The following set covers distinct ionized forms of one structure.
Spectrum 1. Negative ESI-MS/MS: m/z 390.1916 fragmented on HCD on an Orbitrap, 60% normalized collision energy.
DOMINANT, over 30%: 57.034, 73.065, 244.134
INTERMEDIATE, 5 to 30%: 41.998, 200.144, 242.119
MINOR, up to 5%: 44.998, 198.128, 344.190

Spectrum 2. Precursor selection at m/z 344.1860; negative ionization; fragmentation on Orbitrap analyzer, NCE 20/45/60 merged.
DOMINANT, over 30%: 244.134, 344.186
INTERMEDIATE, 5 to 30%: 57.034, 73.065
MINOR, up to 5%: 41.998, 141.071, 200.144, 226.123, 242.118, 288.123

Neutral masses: 345.1934 from 390.1916 as [M+HCOO]-, 345.1933 from 344.1860 as [M-H]-.
{"formula": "C20H27NO4", "fragments": "from the [M+HCOO]- precursor, 244.134 C15H18NO2-; 242.119 C15H16NO2-; 200.144 C14H18N-; 73.065 C4H9O-; 57.034 C3H5O-", "smiles": "CC(C)(C)OC(=O)N1CCC2(CC1)CC(CC(=O)O)c1ccccc12"}
